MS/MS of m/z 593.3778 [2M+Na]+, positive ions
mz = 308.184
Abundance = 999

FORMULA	C15H27NO4
FRAGMENTS	308.184 C15H27NNaO4+
INSTRUMENT	Bruker timsTOF Pro 2
COLLISION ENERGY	40 eV
CCS	241.2
